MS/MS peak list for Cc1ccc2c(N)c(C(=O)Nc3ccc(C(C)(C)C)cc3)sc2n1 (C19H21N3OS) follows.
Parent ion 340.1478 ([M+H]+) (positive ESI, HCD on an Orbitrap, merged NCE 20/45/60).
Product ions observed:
340.1471:1.00 = C19H22N3OS+
191.0273:0.93 = C9H7N2OS+
163.0325:0.84 = C8H7N2S+
119.0603:0.08
209.0382:0.04
136.0216:0.02
161.0169:0.02 = C8H5N2S+
